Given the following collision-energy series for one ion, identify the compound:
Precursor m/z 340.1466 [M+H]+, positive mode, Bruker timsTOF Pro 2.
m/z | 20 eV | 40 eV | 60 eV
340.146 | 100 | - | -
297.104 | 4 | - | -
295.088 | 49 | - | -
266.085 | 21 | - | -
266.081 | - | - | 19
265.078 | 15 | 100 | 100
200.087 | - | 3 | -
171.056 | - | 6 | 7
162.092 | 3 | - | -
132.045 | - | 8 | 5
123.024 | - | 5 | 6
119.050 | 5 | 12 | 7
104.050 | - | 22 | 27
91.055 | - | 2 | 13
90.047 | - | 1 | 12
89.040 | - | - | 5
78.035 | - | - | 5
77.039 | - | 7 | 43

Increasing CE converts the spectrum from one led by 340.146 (C19H19FN3O2+) to one led by 265.078 (C16H10FN2O+).
fragments	295.088 C17H12FN2O2+, 266.085 C16H11FN2O+, 265.078 C16H10FN2O+, 119.050 C8H7O+, 91.055 C7H7+
formula	C19H18FN3O2
smiles	CN(C)Cc1cccc(C(=O)Nc2cc(-c3ccccc3F)on2)c1
